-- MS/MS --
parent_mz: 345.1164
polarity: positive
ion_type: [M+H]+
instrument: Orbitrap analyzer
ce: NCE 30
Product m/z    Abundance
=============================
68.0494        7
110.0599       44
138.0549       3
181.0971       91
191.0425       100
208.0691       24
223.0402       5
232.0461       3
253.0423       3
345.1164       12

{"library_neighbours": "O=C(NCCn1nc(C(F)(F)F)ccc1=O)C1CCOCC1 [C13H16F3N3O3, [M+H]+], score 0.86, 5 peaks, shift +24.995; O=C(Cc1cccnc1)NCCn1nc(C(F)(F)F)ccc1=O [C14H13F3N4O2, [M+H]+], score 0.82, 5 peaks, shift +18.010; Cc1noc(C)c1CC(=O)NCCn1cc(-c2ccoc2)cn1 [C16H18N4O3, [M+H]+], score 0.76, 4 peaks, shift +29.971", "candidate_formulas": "C9H16ClF3N8O (+1.0 ppm), C14H15F3N4O3 (-1.5 ppm), C10H22FN4O4PS (+2.3 ppm), C13H19F3O7 (+2.4 ppm); 43 CHNOPSFCl formulas within 5 ppm", "formula": "C14H15F3N4O3", "fragments": "191.0425 C7H6F3N2O+, 181.0971 C9H13N2O2+, 110.0599 C6H8NO+", "groups": "amide; trifluoromethyl", "smiles": "c1(C(F)(F)F)ccc(=O)n(CCNC(=O)Cc2c(C)noc2C)n1"}
